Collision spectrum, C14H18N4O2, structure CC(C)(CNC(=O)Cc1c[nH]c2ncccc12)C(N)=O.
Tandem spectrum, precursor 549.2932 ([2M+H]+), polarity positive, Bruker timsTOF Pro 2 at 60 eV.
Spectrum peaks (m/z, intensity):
[131.060, 100%] / [159.056, 69%] / [230.130, 51%] / [258.124, 41%] / [188.083, 14%] / [72.081, 9%] / [100.076, 6%] / [160.054, 3%] / [117.103, 3%]
